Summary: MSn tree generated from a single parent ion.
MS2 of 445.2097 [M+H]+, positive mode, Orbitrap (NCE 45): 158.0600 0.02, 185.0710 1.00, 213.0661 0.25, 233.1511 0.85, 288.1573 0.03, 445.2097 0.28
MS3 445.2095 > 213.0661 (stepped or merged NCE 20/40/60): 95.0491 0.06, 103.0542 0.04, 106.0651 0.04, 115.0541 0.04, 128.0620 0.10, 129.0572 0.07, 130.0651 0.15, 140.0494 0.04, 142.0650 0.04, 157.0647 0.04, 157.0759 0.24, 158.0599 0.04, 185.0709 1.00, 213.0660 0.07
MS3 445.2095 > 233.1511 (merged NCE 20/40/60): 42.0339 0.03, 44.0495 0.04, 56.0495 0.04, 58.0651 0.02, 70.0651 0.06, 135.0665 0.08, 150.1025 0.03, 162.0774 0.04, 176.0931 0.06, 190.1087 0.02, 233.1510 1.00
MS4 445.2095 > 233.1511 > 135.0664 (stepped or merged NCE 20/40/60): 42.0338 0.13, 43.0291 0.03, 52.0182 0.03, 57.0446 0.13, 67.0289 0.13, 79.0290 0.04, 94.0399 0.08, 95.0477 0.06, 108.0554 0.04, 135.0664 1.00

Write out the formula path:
C23H25N8O2+ -(C11H16N6)-> C12H9N2O2+
C23H25N8O2+ -(C12H8N2O2)-> C11H17N6+ -(C5H10N2)-> C6H7N4+
formula: C23H24N8O2
smiles: Cc1nnc2ccc(N3CCCN(C(=O)Cn4nc(-c5ccccc5)ccc4=O)CC3)nn12
